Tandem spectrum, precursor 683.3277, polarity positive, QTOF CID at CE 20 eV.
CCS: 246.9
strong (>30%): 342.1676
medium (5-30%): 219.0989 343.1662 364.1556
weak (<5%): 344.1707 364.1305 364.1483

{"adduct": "[2M+H]+", "formula": "C16H19N7O2", "precursor_ion": "C32H39N14O4+", "fragments": "342.1676 C16H20N7O2+, 219.0989 C9H11N6O+", "rdbe": "11", "smiles": "COc1ccccc1NC(=O)c1c(C)n[nH]c1NCc1cnn(C)n1"}
